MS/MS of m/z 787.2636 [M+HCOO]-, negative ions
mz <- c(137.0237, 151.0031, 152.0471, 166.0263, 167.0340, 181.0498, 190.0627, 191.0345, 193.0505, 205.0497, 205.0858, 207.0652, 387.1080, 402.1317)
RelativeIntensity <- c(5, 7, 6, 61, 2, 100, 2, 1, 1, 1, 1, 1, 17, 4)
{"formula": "C34H46O18", "fragments": "181.0498 C9H9O4-, 152.0471 C8H8O3-", "name": "Liriodendrin", "smiles": "COc1cc(C2OCC3C(c4cc(OC)c(OC5OC(CO)C(O)C(O)C5O)c(OC)c4)OCC23)cc(OC)c1OC1OC(CO)C(O)C(O)C1O", "reported_from": "Eleutherococcus senticosus, Viscum album and 29 more", "instrument": "Orbitrap ID-X", "collision_energy": "NCE 60"}
